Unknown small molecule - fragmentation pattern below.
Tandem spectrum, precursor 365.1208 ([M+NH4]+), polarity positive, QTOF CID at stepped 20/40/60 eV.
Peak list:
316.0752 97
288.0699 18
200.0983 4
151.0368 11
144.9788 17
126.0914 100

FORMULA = C14H21NO5S2
SMILES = COCC1(C(=O)OC)CCCCN1S(=O)(=O)c1cc(C)cs1
